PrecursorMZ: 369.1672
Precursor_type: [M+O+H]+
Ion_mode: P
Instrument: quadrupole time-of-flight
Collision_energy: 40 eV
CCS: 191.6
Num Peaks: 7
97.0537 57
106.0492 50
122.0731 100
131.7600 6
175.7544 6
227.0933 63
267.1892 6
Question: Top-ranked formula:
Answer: C18H20N6O2
Question: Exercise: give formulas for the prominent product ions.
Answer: 227.0933 C12H11N4O+; 122.0731 C6H8N3+
Question: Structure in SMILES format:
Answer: COC1(c2nc(-c3ccccn3)no2)CCN(Cc2ncccn2)CC1
